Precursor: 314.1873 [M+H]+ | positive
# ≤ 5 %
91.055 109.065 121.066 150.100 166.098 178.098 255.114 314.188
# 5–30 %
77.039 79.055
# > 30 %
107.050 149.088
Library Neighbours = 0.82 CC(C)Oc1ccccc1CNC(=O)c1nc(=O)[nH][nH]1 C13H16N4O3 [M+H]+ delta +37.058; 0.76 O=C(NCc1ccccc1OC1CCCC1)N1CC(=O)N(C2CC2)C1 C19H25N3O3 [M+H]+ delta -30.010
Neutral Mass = 313.1790
Formula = C18H23N3O2
Precursor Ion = C18H24N3O2+
Smiles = CC(C)Oc1ccccc1CNC(=O)c1cc(C2CC2)n(C)n1
Instrument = Bruker timsTOF Pro 2
Collision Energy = stepped 20/40/60 eV
Ccs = 180.6
